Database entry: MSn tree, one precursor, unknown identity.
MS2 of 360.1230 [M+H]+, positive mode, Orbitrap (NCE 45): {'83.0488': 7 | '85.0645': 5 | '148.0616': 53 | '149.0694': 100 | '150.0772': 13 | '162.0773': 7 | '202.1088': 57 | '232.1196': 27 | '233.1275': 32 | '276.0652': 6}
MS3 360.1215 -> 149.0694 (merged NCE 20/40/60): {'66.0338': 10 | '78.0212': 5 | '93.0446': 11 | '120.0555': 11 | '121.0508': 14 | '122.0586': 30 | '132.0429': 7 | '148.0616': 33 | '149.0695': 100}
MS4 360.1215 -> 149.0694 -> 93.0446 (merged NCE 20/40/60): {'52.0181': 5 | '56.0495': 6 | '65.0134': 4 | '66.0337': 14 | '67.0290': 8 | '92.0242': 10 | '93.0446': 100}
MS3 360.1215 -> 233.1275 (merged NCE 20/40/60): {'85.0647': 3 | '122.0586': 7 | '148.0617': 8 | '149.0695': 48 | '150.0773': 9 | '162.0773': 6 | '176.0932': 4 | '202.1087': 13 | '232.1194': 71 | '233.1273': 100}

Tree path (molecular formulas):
C17H19ClN5O2+ -(C11H12ClO2)-> C6H7N5+
{"formula": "C17H18ClN5O2", "class": "Pyrazolopyrimidines / Pyrazolo3,4-dpyrimidines", "smiles": "Nc1ncnc2c1c(COc1cccc(Cl)c1)nn2C1CCOCC1"}
